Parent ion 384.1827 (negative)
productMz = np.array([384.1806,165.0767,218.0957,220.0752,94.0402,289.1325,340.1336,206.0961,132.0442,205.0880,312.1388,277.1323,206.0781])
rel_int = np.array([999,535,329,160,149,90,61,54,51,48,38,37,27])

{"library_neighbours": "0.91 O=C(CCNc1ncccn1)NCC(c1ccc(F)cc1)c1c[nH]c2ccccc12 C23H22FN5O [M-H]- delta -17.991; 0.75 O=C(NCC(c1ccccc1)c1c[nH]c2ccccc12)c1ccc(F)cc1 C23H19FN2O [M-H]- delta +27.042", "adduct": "[M-H]-", "formula": "C23H23N5O", "precursor_ion": "C23H22N5O-", "smiles": "c1cccc2c(C(CNC(=O)CCNc3ncccn3)c3ccccc3)c[nH]c12", "instrument": "Orbitrap ID-X", "collision_energy": "NCE 20"}
